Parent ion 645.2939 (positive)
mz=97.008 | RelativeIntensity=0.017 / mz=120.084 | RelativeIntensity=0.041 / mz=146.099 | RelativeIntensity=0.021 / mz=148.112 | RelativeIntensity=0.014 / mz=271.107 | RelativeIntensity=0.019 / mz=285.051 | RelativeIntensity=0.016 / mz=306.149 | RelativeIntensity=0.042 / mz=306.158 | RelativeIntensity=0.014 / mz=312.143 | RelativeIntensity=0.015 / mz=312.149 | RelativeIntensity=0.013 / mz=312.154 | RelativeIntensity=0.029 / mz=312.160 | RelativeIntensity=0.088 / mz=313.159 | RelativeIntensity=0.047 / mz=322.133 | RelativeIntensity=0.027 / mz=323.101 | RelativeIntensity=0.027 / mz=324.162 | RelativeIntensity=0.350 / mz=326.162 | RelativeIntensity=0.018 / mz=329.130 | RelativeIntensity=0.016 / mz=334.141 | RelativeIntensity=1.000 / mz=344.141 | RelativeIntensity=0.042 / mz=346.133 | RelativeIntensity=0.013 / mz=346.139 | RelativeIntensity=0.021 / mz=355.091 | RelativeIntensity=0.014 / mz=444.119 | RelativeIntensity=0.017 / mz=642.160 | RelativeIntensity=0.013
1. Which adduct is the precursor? [2M+Na]+
2. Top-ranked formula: C14H21F4NO2
3. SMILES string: O=C(CC1CCC(C(F)(F)F)CC1)N1CC(F)CC1CO
4. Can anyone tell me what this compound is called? 1-[(2S,4S)-4-fluoro-2-(hydroxymethyl)pyrrolidin-1-yl]-2-[4-(trifluoromethyl)cyclohexyl]ethan-1-one
5. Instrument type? Bruker timsTOF Pro 2
6. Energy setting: 20/40/60 eV combined
7. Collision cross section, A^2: 238.5
